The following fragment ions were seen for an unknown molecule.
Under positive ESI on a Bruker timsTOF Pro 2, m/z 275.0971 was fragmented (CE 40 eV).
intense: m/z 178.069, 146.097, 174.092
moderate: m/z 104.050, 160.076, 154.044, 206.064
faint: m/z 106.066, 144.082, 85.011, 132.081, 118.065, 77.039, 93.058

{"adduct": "[M+H]+", "formula": "C13H14N4OS", "smiles": "O=C1C(Sc2nnc[nH]2)CCCN1c1ccccc1"}
